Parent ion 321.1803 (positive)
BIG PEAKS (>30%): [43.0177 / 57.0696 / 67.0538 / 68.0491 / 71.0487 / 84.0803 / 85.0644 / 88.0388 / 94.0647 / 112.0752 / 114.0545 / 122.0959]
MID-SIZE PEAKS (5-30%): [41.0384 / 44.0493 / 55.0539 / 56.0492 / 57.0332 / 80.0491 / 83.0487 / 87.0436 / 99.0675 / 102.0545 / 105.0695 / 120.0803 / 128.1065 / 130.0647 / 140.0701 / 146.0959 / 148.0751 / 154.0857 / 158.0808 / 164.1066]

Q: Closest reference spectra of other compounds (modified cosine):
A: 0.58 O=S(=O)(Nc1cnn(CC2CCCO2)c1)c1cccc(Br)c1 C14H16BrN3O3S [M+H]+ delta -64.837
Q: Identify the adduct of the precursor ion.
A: [M+H]+
Q: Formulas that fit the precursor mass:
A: C17H24N2O4 (-1.8 ppm), C10H21FN8O3 (+3.0 ppm), C17H30ClFS (-3.3 ppm); 12 CHNOPSFCl formulas within 5 ppm
Q: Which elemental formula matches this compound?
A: C17H24N2O4
Q: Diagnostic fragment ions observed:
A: 57.0696 = butyl cation
Q: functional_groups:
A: carboxylic acid; amide; secondary amine; benzene ring
Q: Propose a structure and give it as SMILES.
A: OC(=O)C(CC(=O)Nc1ccccc1CC)NCC1CCCO1
Q: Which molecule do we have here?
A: 4-(2-ethylanilino)-4-oxo-2-(oxolan-2-ylmethylamino)butanoic acid
Q: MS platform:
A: Orbitrap ID-X
Q: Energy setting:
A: NCE 60
